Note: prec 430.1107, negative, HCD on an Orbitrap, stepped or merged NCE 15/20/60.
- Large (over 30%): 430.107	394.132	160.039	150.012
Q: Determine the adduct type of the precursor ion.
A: [M+Cl]-
Q: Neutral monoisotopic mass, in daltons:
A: 395.1416
Q: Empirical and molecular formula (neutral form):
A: C20H21N5O2S
Q: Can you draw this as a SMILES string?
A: O=C(CNC(=O)c1ccccc1)NC1CCN(c2nc3cccnc3s2)CC1
